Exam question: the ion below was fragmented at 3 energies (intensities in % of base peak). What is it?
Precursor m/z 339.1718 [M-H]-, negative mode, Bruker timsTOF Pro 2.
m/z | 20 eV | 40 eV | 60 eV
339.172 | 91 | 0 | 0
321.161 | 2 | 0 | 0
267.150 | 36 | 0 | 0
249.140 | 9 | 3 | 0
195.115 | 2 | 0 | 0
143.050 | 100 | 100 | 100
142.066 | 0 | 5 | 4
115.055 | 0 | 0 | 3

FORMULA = C20H24N2O3
SMILES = NC(=O)C1CCCC(NC(=O)C(C)Oc2cccc3ccccc23)C1
